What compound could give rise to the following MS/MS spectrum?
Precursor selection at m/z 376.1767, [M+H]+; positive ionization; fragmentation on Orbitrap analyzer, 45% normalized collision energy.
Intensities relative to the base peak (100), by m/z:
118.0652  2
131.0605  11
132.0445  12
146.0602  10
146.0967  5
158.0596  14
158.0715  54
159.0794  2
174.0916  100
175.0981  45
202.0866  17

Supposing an [M+H]+ ion, M works out to 376.1767 - 1.0073 = 375.1694 Da.
Even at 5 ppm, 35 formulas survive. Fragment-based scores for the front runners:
C21H21N5O2 -0.3 ppm, 100%
C12H23FN9O2P -0.6 ppm, 100%
C16H22ClN9 +2.0 ppm, 89%
C16H21F4N5O +3.2 ppm, 94%
C18H22FN5O3 -3.3 ppm, 100%
Tie-break: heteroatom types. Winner C21H21N5O2 (-0.3 ppm, RDBE 14); runner-up C18H22FN5O3 needs more element kinds.
Fragment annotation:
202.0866 C12H12NO2+, loss of C9H10N4
175.0981 C9H11N4+, loss of C12H11NO2
174.0916 C11H12NO+, loss of C10H10N4O
158.0715 C9H8N3+, loss of C12H14N2O2
158.0596 C10H8NO+, loss of C11H14N4O
Observed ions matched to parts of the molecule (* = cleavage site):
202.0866 *C(=O)CCC1Cc2ccccc2NC1=O
175.0981 *NCc1ccc(-n2ccnc2)nc1
174.0916 *CCC1Cc2ccccc2NC1=O
158.0715 *Cc1ccc(-n2ccnc2)nc1
Taken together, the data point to O=C(CCC1Cc2ccccc2NC1=O)NCc1ccc(-n2ccnc2)nc1 (C21H21N5O2).
